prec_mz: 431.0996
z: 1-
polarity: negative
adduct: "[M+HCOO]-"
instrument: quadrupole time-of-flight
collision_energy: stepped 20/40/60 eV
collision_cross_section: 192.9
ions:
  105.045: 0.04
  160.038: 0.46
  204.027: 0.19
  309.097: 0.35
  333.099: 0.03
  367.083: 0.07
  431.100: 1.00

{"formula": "C16H17F3N4O2S", "smiles": "c1nn(C)cc1C1CS(=O)CCN1C(=O)c1ccc(C(F)(F)F)nc1C"}
